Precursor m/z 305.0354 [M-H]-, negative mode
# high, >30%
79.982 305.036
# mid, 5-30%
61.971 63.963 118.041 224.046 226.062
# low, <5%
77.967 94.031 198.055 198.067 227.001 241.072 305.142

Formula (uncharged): C12H10N4O4S
Annotate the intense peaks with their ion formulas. 226.062 C12H8N3O2-; 224.046 C12H6N3O2-; 118.041 C6H4N3-; 79.982 H2NO2S-; 61.971 NOS-
Connectivity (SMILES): Cc1oc(-c2nc(-c3ccccn3)no2)cc1S(N)(=O)=O
Which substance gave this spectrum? 2-methyl-5-[3-(pyridin-2-yl)-1,2,4-oxadiazol-5-yl]furan-3-sulfonamide
Instrument: Bruker timsTOF Pro 2
Which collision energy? stepped 20/40/60 eV
Collision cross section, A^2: 174.9
